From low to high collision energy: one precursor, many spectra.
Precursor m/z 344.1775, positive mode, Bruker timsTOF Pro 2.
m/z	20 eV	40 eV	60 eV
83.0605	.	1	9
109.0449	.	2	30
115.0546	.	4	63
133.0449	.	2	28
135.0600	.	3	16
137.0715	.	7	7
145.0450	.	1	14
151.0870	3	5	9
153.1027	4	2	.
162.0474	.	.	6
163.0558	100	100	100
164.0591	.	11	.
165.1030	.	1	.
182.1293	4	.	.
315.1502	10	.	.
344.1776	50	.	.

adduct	[M+H]+
fragments	163.0558 C10H8FO+, 145.0450 C10H6F+, 135.0600 C9H8F+, 133.0449 C9H6F+, 115.0546 C9H7+, 109.0449 C7H6F+
formula	C19H22FN3O2
smiles	Cc1c(CNCC2CCOC2c2ccnn2C)oc2ccc(F)cc12
